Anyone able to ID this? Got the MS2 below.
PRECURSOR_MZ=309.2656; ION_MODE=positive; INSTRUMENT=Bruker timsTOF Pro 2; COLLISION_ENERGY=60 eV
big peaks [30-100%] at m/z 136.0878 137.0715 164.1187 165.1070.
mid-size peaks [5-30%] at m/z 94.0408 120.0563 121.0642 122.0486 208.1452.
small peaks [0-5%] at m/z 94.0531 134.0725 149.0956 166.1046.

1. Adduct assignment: [M+H]+
2. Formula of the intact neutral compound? C17H32N4O
3. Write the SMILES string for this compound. CCn1nc(C(C)C)cc1C(=O)NCCN(C(C)C)C(C)C
